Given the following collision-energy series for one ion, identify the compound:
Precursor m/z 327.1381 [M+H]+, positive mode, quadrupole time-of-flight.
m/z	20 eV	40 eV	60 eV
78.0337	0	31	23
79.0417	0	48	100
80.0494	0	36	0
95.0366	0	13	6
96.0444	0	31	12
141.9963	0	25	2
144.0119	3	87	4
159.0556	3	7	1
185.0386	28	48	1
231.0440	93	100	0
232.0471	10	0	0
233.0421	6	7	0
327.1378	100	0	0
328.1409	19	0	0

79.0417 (C5H5N+) becomes the base peak at high energy, while 327.1378 (C15H23N2O4S+) holds that role at low energy.
fragments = 231.0440 C8H11N2O4S+, 144.0119 C5H6NO2S+, 141.9963 C5H4NO2S+, 96.0444 C5H6NO+, 95.0366 C5H5NO+, 80.0494 C5H6N+, 79.0417 C5H5N+, 78.0337 C5H4N+
formula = C15H22N2O4S
smiles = CN(CC(=O)OC1CCCCCC1)S(=O)(=O)c1cccnc1
